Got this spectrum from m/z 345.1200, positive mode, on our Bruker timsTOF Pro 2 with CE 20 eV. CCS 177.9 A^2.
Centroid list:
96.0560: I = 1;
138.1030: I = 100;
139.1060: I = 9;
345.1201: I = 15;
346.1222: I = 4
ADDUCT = [M+H]+
FORMULA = C14H18F2N4O2S
RDBE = 7
SMILES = Cc1nnc(C(NS(=O)(=O)c2cc(C)c(F)cc2F)C(C)C)[nH]1
